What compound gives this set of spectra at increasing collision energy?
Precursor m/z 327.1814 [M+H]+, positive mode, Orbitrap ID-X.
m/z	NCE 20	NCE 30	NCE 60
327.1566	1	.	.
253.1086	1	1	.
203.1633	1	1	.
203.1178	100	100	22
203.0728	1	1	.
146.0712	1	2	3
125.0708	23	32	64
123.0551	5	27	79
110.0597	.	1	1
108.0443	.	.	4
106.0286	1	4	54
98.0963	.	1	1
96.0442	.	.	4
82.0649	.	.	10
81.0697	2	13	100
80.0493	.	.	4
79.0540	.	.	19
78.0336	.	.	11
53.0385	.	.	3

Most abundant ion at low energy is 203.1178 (C12H15N2O+); at high energy it is 81.0697 (C6H9+).
{"formula": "C18H22N4O2", "smiles": "Cc1cc(C)nc(OC2CCC(NC(=O)c3cccnc3)CC2)n1"}
